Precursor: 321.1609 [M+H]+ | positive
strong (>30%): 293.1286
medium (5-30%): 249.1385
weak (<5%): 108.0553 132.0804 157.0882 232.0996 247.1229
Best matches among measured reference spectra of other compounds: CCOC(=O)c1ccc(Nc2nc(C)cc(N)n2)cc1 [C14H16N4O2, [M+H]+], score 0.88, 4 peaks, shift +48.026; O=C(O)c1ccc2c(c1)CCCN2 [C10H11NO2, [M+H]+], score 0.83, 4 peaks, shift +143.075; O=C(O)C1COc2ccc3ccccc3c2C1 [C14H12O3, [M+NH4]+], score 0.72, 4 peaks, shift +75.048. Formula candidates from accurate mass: C17H21FN2O3 (0.0 ppm), C14H25ClF4O (+1.9 ppm), C19H25ClO2 (-2.1 ppm), C11H22FN6O2P (+3.2 ppm), C20H20N2O2 (+3.6 ppm); 19 CHNOPSFCl formulas within 5 ppm. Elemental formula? C20H20N2O2. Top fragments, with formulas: 293.1286 C18H17N2O2+, 249.1385 C17H17N2+, 247.1229 C17H15N2+. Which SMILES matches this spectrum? CCOC(=O)c1cccc(Nc2cc(C)nc3ccc(C)cc23)c1. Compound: ethyl 3-[(2,6-dimethylquinolin-4-yl)amino]benzoate. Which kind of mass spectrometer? Orbitrap ID-X. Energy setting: NCE 60.
